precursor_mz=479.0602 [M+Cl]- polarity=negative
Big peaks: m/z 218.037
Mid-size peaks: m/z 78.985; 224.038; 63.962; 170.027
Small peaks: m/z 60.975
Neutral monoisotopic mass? 444.0911. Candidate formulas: C22H21ClN2O4S (-0.6 ppm), C11H24Cl2F2N6O4S (-3.8 ppm), C15H12N10O7 (+4.0 ppm); 173 CHNOPSFCl formulas within 5 ppm. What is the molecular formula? C22H21ClN2O4S. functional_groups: amide; aniline nitrogen; sulfonamide; benzene ring; aryl chloride. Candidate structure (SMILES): CC(C(=O)Nc1cc(Cl)ccc1Oc1ccccc1)N(c1ccccc1)S(C)(=O)=O. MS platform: Orbitrap ID-X. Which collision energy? NCE 60%.
